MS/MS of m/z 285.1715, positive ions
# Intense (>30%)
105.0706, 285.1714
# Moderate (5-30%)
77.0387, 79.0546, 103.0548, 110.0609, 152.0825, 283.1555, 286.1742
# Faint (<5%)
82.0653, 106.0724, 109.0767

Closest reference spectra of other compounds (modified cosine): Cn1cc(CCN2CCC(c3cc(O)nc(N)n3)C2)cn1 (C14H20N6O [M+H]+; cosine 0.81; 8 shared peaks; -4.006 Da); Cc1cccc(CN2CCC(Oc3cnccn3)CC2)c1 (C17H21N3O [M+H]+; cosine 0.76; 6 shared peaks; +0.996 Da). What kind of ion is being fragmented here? [M+H]+. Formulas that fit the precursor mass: C16H20N4O (+1.8 ppm), C8H24N6O3S (+4.1 ppm), C13H26F2O2S (+7.3 ppm); 16 CHNOPSFCl formulas within 10 ppm. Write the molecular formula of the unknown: C16H20N4O. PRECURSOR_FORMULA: C16H21N4O+. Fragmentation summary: 152.0825 C7H10N3O+; 105.0706 C8H9+; 103.0548 C8H7+; 79.0546 C6H7+; 77.0387 C6H5+. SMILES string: Nc1nc(O)cc(C2CCN(CCc3ccccc3)C2)n1. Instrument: Bruker timsTOF Pro 2. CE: 20/40/60 eV combined. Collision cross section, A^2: 162.5.
